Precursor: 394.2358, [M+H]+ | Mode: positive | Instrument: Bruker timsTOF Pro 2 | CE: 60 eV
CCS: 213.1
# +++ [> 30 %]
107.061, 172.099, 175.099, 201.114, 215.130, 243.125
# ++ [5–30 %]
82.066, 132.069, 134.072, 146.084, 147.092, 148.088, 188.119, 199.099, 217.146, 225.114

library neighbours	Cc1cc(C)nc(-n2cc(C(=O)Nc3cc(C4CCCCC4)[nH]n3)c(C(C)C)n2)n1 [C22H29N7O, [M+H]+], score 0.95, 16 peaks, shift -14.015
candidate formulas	C21H27N7O (+2.1 ppm), C16H27F4N7 (+5.4 ppm), C18H33F2N3O2S (+6.0 ppm); 45 CHNOPSFCl formulas within 10 ppm
formula	C21H27N7O
smiles	Cc1cc(C)nc(-n2cc(C(=O)Nc3cc(C4CCCC4)[nH]n3)c(C(C)C)n2)n1
